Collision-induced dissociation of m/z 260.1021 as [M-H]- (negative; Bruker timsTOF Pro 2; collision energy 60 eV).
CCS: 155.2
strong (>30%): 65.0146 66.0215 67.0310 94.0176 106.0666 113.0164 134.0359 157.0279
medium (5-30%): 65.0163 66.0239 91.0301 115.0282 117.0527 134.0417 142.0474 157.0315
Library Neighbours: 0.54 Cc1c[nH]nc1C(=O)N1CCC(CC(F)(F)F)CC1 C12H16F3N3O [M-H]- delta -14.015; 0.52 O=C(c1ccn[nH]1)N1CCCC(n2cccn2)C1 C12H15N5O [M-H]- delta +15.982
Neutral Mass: 261.1089
Formula: C11H14F3N3O
Smiles: O=C(c1cnc[nH]1)N1CCCC(CC(F)(F)F)C1
